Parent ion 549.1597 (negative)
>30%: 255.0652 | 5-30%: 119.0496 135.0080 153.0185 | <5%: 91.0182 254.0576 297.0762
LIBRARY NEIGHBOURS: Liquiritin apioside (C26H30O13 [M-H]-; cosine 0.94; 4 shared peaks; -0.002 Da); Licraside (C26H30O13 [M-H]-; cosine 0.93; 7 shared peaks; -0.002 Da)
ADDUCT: [M-H]-
FORMULA: C26H30O13
FRAGMENTS: 255.0652 C15H11O4-, 153.0185 C7H5O4-, 135.0080 C7H3O3-, 119.0496 C8H7O-
CLASS: Phenylpropanoids and polyketides > Flavonoids
NP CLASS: Shikimates and Phenylpropanoids > Flavonoids > Chalcones
GROUPS: ketone, phenol, alcohol, glycoside, benzene ring
SMILES: Oc1cc(O)ccc1C(=O)C=Cc1ccc(OC2OC(CO)C(O)C(O)C2OC2OCC(O)(CO)C2O)cc1
NAME: Isoliquiritin apioside
MAIN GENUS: Glycyrrhiza
INSTRUMENT: Orbitrap ID-X
COLLISION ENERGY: 45% (normalized)
